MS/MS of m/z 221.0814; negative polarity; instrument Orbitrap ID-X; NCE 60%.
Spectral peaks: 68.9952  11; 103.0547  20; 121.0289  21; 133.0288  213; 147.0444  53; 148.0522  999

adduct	[M-H]-
formula	C12H14O4
smiles	CCOc1ccc2c(c1)CC(C(=O)O)CO2
